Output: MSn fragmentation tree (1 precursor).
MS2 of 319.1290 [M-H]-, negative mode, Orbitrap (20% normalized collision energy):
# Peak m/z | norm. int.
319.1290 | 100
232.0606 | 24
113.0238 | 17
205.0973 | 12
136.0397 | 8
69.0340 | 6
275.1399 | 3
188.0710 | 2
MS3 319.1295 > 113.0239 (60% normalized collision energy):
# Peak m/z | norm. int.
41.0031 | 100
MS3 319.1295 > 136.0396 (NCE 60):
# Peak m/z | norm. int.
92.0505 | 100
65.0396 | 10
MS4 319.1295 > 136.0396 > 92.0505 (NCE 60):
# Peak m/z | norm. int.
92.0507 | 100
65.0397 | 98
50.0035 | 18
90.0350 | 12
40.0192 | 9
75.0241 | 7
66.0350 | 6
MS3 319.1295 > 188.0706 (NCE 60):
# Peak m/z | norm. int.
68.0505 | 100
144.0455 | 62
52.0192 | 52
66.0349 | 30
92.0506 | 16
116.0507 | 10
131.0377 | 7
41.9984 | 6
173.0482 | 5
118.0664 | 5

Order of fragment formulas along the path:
C16H19N2O5- -(C11H14N2O2)-> C5H5O3-
C16H19N2O5- -(C5H9NO3)-> C11H10NO2-
Chemical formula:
C16H20N2O5
Structure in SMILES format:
O=C(O)CCCC(=O)Nc1ccccc1C(=O)N1CCOCC1
